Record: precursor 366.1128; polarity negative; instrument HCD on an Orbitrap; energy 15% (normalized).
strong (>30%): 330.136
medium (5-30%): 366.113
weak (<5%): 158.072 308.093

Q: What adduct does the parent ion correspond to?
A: [M+Cl]-
Q: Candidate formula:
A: C19H17N5O
Q: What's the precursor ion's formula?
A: C19H17ClN5O-
Q: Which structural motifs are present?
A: amide, nitrile, benzene ring, pyridine, pyrazole
Q: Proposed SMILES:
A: Cc1cc(-c2ccncc2)nn1CCNC(=O)c1cccc(C#N)c1
